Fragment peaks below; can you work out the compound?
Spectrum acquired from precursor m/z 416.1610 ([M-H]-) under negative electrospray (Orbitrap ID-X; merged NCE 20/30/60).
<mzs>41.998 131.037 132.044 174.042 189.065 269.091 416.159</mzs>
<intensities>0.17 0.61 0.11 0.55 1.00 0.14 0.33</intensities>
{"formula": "C24H23N3O4", "smiles": "O=C(NCc1ccco1)C(Cc1ccccc1)NC(=O)c1cc2ccc(OC)cc2[nH]1"}
